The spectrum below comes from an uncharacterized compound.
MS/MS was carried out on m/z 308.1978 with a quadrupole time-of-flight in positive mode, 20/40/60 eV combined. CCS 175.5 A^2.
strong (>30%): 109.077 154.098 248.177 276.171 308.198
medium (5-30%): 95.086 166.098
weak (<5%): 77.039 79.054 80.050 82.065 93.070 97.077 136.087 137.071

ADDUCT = [M+H]+
FORMULA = C16H25N3O3
SMILES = COC(=O)C1(CNC(=O)Cn2nc(C)cc2C)CCCCC1
NAME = methyl 1-{[2-(3,5-dimethyl-1H-pyrazol-1-yl)acetamido]methyl}cyclohexane-1-carboxylate
